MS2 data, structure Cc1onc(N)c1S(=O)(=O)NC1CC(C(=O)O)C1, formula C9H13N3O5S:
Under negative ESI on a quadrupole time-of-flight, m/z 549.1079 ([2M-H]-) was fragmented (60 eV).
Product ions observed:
strong (>30%): 97.0413 [C4H5N2O-] 161.0025 [C4H5N2O3S-] 176.0137 [C4H6N3O3S-]
medium (5-30%): 79.9820 [H2NO2S-] 111.0199 114.0554 [C5H8NO2-] 134.0289 [C4H8NO2S-]
weak (<5%): 95.0619 142.9920 [C4H3N2O2S-] 202.0292 [C6H8N3O3S-] 230.0602 [C8H12N3O3S-]
